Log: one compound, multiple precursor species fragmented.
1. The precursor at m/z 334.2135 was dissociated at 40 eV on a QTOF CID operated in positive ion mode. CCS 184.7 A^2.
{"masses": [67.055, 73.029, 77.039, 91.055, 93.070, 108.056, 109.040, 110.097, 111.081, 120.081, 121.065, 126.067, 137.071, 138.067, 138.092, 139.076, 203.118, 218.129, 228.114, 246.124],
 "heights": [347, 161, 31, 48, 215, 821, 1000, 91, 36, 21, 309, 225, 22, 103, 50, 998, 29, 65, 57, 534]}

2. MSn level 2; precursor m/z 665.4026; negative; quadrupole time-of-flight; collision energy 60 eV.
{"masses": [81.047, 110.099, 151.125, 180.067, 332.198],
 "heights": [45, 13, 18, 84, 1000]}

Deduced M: 333.2062 from 334.2135 as [M+H]+, 333.2049 from 665.4026 as [2M-H]-.
So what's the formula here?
C18H27N3O3
Annotate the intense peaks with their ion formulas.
from the [M+H]+ precursor, 246.124 C13H16N3O2+; 139.076 C8H11O2+; 109.040 C5H5N2O+; 108.056 C5H6N3+; 67.055 C5H7+
SMILES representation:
OC(=O)C12CCC(CC1NC(=O)c1cc(C)nn1C(CC)CC)C2
